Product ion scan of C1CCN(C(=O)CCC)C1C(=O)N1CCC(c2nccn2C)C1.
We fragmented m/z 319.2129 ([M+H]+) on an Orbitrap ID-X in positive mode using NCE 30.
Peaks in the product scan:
70.065 100
127.050 11
140.107 71
152.118 37
168.102 20
